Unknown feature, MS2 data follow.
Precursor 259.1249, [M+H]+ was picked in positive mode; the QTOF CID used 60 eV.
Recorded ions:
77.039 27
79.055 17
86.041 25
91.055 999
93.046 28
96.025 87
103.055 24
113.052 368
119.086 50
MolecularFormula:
C15H15FN2O
Best-matching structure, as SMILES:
CC(C)(C(=O)Nc1ccncc1F)c1ccccc1
